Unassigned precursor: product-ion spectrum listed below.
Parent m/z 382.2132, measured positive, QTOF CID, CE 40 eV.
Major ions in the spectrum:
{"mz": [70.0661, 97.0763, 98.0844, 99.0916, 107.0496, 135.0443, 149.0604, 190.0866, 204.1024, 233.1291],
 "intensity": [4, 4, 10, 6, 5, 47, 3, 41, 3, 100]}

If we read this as [M+H]+, the neutral should be 382.2132 - 1.0073 = 381.2059 Da.
Exam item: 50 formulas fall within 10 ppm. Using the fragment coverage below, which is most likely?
C15H27N9OS 0.0 ppm, 100%
C19H28FN3O4 -1.2 ppm, 100%
C22H27N3O3 +1.8 ppm, 100%
C17H28ClN7O +4.0 ppm, 100%
Tied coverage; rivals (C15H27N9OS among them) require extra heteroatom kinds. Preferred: C22H27N3O3, +1.8 ppm, RDBE 11.
Explaining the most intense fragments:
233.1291 C13H17N2O2+, loss of C9H11NO
190.0866 C11H12NO2+, loss of C11H16N2O
149.0604 C9H9O2+, loss of C13H19N3O
135.0443 C8H7O2+, loss of C14H21N3O
107.0496 C7H7O+, loss of C15H21N3O2
99.0916 C5H11N2+, loss of C17H17NO3
98.0844 C5H10N2+, loss of C17H18NO3
97.0763 C5H9N2+, loss of C17H19NO3
70.0661 C4H8N+, loss of C18H20N2O3
Fragment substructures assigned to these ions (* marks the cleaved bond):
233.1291 *CN1CCN(Cc2ccc(C(=O)O)cc2)CC1
135.0443 *Cc1ccc(C(=O)O)cc1
107.0496 *C(=O)c1ccc(*)cc1
Thus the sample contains 4-[(4-{[(2,6-dimethylphenyl)carbamoyl]methyl}piperazin-1-yl)methyl]benzoic acid (C22H27N3O3), drawn as C1CN(Cc2ccc(C(=O)O)cc2)CCN1CC(=O)Nc1c(C)cccc1C.
